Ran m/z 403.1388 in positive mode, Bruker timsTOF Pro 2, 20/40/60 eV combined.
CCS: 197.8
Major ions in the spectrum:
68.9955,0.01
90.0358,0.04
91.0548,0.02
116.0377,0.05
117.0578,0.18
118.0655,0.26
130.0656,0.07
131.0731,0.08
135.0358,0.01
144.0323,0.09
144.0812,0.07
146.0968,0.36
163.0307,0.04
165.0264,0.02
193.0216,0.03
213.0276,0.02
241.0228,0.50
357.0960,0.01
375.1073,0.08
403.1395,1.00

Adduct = [M+H]+
Precursor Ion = C20H18F3N4O2+
Fragments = 241.0228 C10H4F3N2O2+; 146.0968 C10H12N+; 118.0655 C8H8N+
Formula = C20H17F3N4O2
Groups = amide, benzene ring, pyridine, trifluoromethyl
Smiles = O=C(NCC1(c2ccccn2)CCC1)c1cccc(-c2noc(C(F)(F)F)n2)c1
